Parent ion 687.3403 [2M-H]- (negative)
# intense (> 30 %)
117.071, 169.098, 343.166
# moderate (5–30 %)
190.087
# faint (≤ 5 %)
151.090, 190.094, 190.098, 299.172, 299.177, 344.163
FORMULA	C19H24N2O4
FRAGMENTS	343.166 C19H23N2O4-, 190.087 C11H12NO2-, 169.098 C8H13N2O2-, 117.071 C9H9-
SMILES	O=C(O)C1CN(C(=O)CN2CCCCCC2=O)CC1c1ccccc1
INSTRUMENT	Bruker timsTOF Pro 2
COLLISION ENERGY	60 eV
CCS	259.3
